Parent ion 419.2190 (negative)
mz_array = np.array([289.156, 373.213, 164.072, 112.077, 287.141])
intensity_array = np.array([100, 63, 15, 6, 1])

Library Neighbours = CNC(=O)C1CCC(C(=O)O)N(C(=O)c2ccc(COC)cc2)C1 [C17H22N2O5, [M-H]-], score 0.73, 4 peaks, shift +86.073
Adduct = [M+HCOO]-
Formula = C21H30N2O4
Rdbe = 8
Smiles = CCOc1ccc(C(=O)N2CCC(NC(=O)CC3(O)CCCC3)CC2)cc1
Instrument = Bruker timsTOF Pro 2
Collision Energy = stepped 20/40/60 eV
Ccs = 212.8
